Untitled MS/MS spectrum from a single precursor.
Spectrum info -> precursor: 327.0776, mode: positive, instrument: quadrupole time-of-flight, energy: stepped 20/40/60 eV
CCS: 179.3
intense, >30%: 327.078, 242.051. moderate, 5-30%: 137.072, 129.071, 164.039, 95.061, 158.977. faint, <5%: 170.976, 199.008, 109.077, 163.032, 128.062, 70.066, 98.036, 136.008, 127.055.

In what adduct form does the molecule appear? [M+H]+. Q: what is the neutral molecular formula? C14H16Cl2N4O. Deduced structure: O=c1nc(CN2CCC(c3ccc(Cl)cc3Cl)CC2)[nH][nH]1.
